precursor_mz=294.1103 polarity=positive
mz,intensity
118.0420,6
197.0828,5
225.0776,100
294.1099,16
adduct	[M+H]+
formula	C14H11N7O
groups	nitrile; benzene ring; pyrazole
smiles	Nc1c(C#N)cnn1C(=O)c1ccc(Cn2cncn2)cc1
name	5-amino-1-{4-[(1H-1,2,4-triazol-1-yl)methyl]benzoyl}-1H-pyrazole-4-carbonitrile
instrument	Bruker timsTOF Pro 2
collision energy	20 eV
ccs	168.2
